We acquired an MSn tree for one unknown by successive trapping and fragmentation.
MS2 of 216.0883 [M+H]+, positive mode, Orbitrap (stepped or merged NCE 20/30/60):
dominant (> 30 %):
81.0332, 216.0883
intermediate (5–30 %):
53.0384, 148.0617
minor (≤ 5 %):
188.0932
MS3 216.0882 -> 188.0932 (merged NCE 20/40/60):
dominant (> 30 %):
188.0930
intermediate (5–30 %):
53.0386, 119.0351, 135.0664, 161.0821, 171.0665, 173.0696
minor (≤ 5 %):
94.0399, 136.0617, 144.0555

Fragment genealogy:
C10H10N5O+ -(CO)-> C9H10N5+
Give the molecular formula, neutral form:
C10H9N5O
Assigned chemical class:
Imidazopyrimidines / Purines and purine derivatives
SMILES:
c1coc(CNc2ncnc3nc[nH]c23)c1
What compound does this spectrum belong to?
kinetin
What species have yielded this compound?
Oryza sativa, Cocos nucifera
